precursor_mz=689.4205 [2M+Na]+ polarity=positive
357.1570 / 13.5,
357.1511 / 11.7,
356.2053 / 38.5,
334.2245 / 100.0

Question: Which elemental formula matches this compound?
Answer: C17H27N5O2
Question: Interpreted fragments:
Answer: 356.2053 C17H27N5NaO2+
Question: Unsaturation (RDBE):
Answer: 7
Question: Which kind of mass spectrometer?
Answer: Bruker timsTOF Pro 2
Question: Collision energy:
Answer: 20 eV
Question: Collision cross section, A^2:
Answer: 261.6
